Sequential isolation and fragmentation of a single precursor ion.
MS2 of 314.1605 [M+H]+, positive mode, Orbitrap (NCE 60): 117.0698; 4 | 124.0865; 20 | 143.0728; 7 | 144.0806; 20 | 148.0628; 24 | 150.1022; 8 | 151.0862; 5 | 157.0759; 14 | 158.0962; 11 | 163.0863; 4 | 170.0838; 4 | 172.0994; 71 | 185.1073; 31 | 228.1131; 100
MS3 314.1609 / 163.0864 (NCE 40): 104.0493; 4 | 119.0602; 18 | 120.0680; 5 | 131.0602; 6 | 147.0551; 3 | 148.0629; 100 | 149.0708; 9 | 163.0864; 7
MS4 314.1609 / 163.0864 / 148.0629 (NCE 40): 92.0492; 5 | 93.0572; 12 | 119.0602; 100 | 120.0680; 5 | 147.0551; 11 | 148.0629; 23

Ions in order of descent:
C16H20N5O2+, minus C7H9N3O gives C9H11N2O+, minus CH3 gives C8H8N2O+
Formula: C16H19N5O2
Smiles: Cn1nccc1-c1ccc(CCNC(=O)N2CCNC2=O)cc1
